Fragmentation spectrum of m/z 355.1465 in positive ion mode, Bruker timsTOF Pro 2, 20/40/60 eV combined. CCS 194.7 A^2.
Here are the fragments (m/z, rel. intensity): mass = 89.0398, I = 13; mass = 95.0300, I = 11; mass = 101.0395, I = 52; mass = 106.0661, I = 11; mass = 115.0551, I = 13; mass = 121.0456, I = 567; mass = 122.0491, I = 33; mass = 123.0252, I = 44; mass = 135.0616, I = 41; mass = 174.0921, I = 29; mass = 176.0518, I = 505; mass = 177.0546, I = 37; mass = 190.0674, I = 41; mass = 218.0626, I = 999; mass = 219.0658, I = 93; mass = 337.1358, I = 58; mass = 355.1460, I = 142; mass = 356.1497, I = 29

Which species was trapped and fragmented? [M+H]+. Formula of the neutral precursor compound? C20H19FN2O3. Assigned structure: COCc1ccc(NC(=O)CCc2ncc(-c3ccc(F)cc3)o2)cc1.
